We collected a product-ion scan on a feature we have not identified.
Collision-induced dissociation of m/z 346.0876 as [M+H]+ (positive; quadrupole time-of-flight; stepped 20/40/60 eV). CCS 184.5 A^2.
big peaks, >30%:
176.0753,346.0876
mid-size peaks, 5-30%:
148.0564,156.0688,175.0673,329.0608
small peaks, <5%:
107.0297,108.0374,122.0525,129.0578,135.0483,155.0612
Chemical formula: C16H13ClFN5O. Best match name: 5-chloro-6-({[3-fluoro-4-(1H-imidazol-1-yl)phenyl]methyl}amino)pyridine-3-carboxamide. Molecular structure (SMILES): NC(=O)c1cnc(NCc2ccc(-n3ccnc3)c(F)c2)c(Cl)c1.
